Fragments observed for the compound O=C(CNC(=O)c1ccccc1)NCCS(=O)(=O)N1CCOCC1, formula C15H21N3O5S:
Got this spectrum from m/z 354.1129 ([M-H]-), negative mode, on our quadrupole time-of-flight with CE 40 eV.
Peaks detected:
63.9627,0.057 64.9710,0.126 77.0414,0.030 99.0197,0.026 116.0500,0.033 120.0123,0.145 134.0618,0.080 150.0234,0.664 159.0565,0.184 160.0394,0.092 177.0670,1.000
Ion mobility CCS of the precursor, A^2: 179.3
